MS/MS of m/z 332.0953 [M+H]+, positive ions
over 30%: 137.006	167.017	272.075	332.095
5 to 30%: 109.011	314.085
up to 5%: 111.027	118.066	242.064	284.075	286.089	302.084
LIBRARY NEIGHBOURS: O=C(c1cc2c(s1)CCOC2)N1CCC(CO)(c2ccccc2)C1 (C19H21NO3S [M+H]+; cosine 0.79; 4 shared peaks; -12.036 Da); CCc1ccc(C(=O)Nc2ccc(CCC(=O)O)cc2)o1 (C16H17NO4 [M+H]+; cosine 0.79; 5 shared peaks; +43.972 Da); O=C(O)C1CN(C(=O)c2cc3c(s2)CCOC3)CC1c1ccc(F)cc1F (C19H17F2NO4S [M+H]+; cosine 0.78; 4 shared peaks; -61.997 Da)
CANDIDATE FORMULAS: C17H17NO4S (+0.6 ppm), C9H21N3O6S2 (+2.6 ppm), C13H19ClN3O3P (+8.4 ppm); 66 CHNOPSFCl formulas within 10 ppm
FORMULA: C17H17NO4S
NAME: 3-(4-{4H,6H,7H-thieno[3,2-c]pyran-2-amido}phenyl)propanoic acid
SMILES: O=C(O)CCc1ccc(NC(=O)c2cc3c(s2)CCOC3)cc1
INSTRUMENT: Bruker timsTOF Pro 2
COLLISION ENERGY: 20/40/60 eV combined
CCS: 183.7
